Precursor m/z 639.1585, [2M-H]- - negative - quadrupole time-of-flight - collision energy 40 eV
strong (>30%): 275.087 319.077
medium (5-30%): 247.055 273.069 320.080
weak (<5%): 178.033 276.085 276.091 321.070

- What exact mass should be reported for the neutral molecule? 320.0831
- Formula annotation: C15H16N2O4S
- Candidate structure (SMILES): O=C1CCSc2ccc(C(=O)N3CCCC3C(=O)O)cc2N1
